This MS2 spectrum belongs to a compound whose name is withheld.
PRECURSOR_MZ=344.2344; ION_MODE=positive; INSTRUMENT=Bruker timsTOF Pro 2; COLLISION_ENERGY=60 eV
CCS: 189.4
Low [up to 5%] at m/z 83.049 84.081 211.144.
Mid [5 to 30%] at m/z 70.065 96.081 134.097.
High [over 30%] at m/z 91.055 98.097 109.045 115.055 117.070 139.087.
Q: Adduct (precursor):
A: [M+H]+
Q: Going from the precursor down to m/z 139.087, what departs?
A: C13H19NO
Q: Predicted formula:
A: C20H29N3O2
Q: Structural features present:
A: tertiary amine; urea; benzene ring; piperidine
Q: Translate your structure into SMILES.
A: O=C(NC1CCN(CC2CCOC2)CC1)NC1CC1c1ccccc1
